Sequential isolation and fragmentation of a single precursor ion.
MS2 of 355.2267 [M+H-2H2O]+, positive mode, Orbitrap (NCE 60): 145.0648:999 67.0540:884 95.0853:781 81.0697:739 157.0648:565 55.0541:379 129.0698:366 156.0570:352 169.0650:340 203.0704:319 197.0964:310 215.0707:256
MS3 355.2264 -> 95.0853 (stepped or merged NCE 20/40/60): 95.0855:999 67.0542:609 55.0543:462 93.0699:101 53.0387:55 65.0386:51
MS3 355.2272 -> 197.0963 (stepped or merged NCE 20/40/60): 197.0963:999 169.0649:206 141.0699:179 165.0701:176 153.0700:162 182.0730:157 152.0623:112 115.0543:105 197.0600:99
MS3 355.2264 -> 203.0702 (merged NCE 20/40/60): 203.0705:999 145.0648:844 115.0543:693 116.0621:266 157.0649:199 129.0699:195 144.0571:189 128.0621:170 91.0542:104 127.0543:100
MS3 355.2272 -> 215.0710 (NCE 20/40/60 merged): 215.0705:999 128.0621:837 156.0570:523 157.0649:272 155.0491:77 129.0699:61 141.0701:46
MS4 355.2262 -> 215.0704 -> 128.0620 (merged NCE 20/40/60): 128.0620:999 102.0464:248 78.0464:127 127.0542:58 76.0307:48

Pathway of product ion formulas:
C23H31O3+ -(C16H20O3)-> C7H11+
C23H31O3+ -(C9H18O2)-> C14H13O+
C23H31O3+ -(C11H20)-> C12H11O3+
C23H31O3+ -(C10H20)-> C13H11O3+ -(C3H3O3)-> C10H8+
Anyone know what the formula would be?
C23H34O5
Any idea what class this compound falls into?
Benzenoids > Benzene and substituted derivatives > Phenoxyacetic acid derivatives
Which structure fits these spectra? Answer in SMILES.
CCCCCC(O)CCC1C(O)CC2Cc3c(cccc3OCC(=O)O)CC21
Identify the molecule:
Treprostinil
